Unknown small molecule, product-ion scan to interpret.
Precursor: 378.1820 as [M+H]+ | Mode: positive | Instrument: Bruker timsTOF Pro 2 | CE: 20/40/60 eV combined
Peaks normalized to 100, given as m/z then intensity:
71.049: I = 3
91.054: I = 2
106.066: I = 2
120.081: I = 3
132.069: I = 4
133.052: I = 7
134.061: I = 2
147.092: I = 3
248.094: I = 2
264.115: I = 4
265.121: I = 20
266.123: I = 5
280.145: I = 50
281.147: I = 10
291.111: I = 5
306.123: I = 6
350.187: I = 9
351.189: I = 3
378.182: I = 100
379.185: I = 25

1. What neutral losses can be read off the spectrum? CO (carbon monoxide) to 350.187
2. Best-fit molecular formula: C22H23N3O3
3. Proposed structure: COc1ccccc1-c1cc(NC(=O)C2CCCO2)n(-c2ccc(C)cc2)n1
